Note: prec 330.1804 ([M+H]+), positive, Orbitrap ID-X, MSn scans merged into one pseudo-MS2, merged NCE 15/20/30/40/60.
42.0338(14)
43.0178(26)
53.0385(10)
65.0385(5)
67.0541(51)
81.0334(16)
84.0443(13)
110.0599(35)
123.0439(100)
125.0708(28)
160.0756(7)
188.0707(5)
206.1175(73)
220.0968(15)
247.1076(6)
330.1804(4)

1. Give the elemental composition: C18H23N3O3
2. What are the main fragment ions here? 220.0968 C12H14NO3+, 206.1175 C12H16NO2+, 125.0708 C6H9N2O+, 123.0439 C7H7O2+, 110.0599 C6H8NO+, 81.0334 C5H5O+, 67.0541 C5H7+, 43.0178 C2H3O+
3. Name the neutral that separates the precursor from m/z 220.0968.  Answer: C6H10N2
4. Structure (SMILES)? Cc1cc(OC2CCN(C(=O)c3cc(C)oc3C)CC2)nc(C)n1
